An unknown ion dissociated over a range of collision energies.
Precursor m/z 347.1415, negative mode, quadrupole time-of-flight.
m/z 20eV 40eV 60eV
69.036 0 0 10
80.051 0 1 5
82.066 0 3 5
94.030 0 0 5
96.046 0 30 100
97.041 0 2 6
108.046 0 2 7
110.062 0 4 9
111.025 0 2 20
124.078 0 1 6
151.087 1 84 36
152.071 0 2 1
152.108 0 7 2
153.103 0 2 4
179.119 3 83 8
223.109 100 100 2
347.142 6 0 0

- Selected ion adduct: [M-H]-
- Which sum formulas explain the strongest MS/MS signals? 223.109 C11H15N2O3-; 179.119 C10H15N2O-; 151.087 C8H11N2O-; 111.025 C6H4FO-; 69.036 C4H5O-
- what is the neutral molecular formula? C18H21FN2O4
- SMILES: O=C(O)C1CCC(C(=O)N2CCOc3ccc(F)cc3C2)N1C1CC1
